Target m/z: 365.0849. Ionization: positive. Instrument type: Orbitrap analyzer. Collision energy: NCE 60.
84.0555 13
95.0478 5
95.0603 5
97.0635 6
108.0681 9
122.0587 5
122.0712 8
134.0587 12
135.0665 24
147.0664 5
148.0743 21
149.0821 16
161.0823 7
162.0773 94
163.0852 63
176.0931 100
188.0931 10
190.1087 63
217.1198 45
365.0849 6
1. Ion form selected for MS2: [M+H]+
2. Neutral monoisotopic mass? 364.0776
3. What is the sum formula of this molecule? C14H16N6O2S2
4. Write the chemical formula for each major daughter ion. 176.0931 C8H10N5+, 163.0852 C7H9N5+, 162.0773 C7H8N5+
5. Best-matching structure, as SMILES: Cc1nnc2cc(N3CCN(S(=O)(=O)c4cccs4)CC3)cnn12
6. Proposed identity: 1-{3-METHYL-[1,2,4]TRIAZOLO[4,3-B]PYRIDAZIN-7-YL}-4-(THIOPHENE-2-SULFONYL)PIPERAZINE
